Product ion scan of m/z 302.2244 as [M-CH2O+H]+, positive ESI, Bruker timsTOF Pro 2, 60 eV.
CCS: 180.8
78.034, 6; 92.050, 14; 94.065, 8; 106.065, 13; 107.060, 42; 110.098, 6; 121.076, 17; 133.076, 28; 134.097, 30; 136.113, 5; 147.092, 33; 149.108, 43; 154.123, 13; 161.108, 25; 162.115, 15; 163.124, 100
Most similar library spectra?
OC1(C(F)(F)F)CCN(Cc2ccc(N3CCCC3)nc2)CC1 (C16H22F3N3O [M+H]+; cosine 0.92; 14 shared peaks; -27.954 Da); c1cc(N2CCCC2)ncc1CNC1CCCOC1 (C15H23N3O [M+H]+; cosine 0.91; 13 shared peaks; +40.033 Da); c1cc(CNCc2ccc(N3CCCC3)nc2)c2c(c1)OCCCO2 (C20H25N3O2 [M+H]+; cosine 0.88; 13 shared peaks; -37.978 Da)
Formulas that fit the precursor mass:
C16H30FN3O3 (+1.7 ppm), C19H29N3O2 (+5.2 ppm), C14H30ClN7 (+7.7 ppm), C14H29F4N3O (+9.1 ppm), C11H28F3N7O (-9.2 ppm); 14 CHNOPSFCl formulas within 10 ppm
Proposed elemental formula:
C19H29N3O2
PRECURSOR_FORMULA:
C18H28N3O+
Predicted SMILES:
COC1CCC2OCCN(Cc3ccc(N4CCCC4)nc3)C2C1
